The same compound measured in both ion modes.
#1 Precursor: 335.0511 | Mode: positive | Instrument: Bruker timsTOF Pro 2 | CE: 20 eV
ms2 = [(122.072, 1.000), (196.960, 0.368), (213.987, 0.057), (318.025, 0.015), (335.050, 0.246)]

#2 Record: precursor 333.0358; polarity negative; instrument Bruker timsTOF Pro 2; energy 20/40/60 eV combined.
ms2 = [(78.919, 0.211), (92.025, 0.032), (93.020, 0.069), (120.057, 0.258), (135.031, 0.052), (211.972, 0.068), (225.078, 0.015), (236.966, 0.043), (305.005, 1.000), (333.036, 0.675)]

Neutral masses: 334.0438 from 335.0511 as [M+H]+, 334.0431 from 333.0358 as [M-H]-.
Neutral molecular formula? C14H15BrN4O
Write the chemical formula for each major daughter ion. from the [M-H]- precursor, 305.005 C12H10BrN4O-, 211.972 C8H7BrNO-, 120.057 C6H6N3-, 93.020 C3HN4-, 78.919 Br-
Assigned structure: c1(Br)cc(C(=O)NC2(c3nnc[nH]3)CCC2)ccc1C
